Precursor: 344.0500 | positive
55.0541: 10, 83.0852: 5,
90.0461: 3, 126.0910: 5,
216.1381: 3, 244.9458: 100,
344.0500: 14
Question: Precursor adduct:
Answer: [M+H]+
Question: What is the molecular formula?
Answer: C14H18INO
Question: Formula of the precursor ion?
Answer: C14H19INO+
Question: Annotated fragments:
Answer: 244.9458 C8H6IO+, 83.0852 C6H11+, 55.0541 C4H7+
Question: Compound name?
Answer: 1-(3-iodo-4-methylbenzoyl)-4-methylpiperidine
Question: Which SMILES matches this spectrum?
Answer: Cc1ccc(C(=O)N2CCC(C)CC2)cc1I
Question: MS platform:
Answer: Orbitrap ID-X
Question: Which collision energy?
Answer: NCE 45%
